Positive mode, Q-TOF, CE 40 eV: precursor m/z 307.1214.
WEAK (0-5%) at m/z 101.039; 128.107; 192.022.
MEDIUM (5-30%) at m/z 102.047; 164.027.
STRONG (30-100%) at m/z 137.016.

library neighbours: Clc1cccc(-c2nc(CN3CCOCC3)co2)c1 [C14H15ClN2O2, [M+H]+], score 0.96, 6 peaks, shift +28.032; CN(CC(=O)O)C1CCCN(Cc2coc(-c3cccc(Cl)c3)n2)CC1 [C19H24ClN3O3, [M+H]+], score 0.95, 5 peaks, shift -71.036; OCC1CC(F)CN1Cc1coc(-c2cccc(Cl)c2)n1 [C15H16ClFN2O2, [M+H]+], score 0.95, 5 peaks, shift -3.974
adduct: [M+H]+
neutral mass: 306.1135
candidate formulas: C12H20FN2O4P (-1.1 ppm), C16H19ClN2O2 (+2.0 ppm), C15H19N2O3P (+2.6 ppm), C8H16FN8O2P (+7.6 ppm); 44 CHNOPSFCl formulas within 10 ppm
formula: C16H19ClN2O2
fragments: 192.022 C10H7ClNO+; 164.027 C9H7ClN+
smiles: CC1CN(Cc2coc(-c3cccc(Cl)c3)n2)CC(C)O1
